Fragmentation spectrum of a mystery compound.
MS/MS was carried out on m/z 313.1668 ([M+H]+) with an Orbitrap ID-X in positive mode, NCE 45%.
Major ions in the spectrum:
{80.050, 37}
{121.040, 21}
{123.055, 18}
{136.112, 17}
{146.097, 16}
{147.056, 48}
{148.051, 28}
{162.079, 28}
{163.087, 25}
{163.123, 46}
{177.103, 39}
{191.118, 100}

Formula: C17H20N4O2
Groups: amide; phenol; aniline nitrogen; benzene ring; pyridine
Smiles: CCN(CC)c1ccc(C=NNC(=O)c2ccncc2)c(O)c1
